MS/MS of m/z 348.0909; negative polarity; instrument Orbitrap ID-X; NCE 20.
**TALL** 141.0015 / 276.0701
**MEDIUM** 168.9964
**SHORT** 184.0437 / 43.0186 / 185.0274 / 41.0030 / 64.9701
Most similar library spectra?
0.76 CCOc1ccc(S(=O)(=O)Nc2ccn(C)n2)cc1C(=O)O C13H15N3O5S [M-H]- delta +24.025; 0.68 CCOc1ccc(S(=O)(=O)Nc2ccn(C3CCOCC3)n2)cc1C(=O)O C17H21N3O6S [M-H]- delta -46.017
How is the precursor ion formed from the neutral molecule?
[M-H]-
Chemical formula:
C17H19NO5S
Fragment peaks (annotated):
276.0701 C14H14NO3S-, 184.0437 C8H10NO2S-, 168.9964 C7H5O3S-, 141.0015 C6H5O2S-, 43.0186 C2H3O-
Which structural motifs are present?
carboxylic acid; sulfonamide; benzene ring
SMILES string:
OC(=O)c1cc(S(=O)(=O)N(C)Cc2ccccc2)ccc1OCC
